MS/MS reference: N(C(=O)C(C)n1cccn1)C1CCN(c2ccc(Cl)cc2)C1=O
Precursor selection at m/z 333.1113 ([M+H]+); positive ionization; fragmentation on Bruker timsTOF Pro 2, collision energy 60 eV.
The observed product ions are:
	(68.049 0.113) C4H6N+
	(69.045 0.133) C3H5N2+
	(77.038 0.041) C6H5+
	(95.061 1.000) C5H7N2+
	(105.058 0.063) C7H7N+
	(111.000 0.073) C6H4Cl+
	(130.066 0.069) C9H8N+
	(131.073 0.038) C9H9N+
	(138.011 0.080) C7H5ClN+
	(140.027 0.396) C7H7ClN+
CCS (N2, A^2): 177.7
